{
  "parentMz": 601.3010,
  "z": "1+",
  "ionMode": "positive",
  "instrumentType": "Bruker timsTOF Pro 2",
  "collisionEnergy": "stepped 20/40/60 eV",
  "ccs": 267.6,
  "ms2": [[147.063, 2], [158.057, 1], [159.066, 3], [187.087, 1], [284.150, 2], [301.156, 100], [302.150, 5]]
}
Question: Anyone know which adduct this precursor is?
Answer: [2M+H]+
Question: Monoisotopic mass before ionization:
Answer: 300.1474
Question: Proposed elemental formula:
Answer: C17H20N2O3
Question: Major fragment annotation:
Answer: 301.156 C17H21N2O3+
Question: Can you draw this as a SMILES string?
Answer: c1cc(=O)c2ccccc2n1CC(=O)NCCC1CCCO1
